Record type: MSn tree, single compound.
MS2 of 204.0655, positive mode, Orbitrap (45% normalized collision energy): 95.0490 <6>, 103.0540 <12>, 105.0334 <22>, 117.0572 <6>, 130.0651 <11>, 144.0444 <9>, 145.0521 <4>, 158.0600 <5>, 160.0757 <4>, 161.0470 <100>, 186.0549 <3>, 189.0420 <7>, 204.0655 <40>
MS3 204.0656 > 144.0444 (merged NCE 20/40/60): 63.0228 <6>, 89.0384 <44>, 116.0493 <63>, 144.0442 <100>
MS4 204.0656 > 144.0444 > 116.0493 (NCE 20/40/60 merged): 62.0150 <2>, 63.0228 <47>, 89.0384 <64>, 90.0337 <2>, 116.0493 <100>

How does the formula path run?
C11H10NO3+ -(C2H4O2)-> C9H6NO+ -(CO)-> C8H6N+
- Give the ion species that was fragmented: [M+H]+
- Elemental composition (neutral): C11H9NO3
- Report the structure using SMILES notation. O=C(O)Cc1cc(-c2ccccc2)on1
